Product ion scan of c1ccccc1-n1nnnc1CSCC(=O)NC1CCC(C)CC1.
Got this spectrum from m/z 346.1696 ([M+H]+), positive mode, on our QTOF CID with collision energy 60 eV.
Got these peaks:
strong (>30%): 163.033 132.068 131.061 119.061 104.050 [C7H6N+] 104.017 [C3H6NOS+]
medium (5-30%): 92.050 [C6H6N+] 77.039 [C6H5+]
